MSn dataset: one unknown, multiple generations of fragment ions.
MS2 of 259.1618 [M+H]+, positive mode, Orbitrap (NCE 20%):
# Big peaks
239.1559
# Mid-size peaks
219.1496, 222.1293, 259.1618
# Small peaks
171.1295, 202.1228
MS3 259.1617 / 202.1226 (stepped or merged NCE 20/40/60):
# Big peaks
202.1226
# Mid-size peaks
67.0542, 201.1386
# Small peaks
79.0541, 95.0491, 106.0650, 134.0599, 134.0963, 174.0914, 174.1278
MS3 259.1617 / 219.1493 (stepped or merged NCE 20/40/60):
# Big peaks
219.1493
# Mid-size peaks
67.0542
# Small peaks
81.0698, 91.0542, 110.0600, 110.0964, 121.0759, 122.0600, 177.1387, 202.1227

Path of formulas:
C13H21F2N2O+, minus F2H5N gives C13H16NO+
C13H21F2N2O+, minus F2H2 gives C13H19N2O+
1. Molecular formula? C13H20F2N2O
2. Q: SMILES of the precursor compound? CC(F)(F)C1(C(=O)N2CC3CCCC3(N)C2)CC1
